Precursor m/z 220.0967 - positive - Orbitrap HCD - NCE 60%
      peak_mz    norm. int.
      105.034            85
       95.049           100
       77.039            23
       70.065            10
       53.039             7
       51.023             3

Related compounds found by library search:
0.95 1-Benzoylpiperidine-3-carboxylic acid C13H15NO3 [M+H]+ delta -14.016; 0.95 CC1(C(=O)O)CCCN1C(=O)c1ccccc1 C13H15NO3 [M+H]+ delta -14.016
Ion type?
[M+H]+
Possible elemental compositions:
C10H15F2NS (+0.4 ppm), C12H13NO3 (-0.5 ppm), C7H14ClN5O (+3.4 ppm), C6H14N5O2P (+4.2 ppm)
What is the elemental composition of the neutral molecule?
C12H13NO3
What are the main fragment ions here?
105.034 C7H5O+; 77.039 C6H5+; 70.065 C4H8N+
Any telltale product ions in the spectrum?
105.034 = benzoyl, 77.039 = phenyl, 70.065 = pyrrolinium (proline/pyrrolidine immonium)
In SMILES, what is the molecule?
O=C(O)C1CCCN1C(=O)c1ccccc1
Compound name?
1-benzoylpyrrolidine-2-carboxylic acid
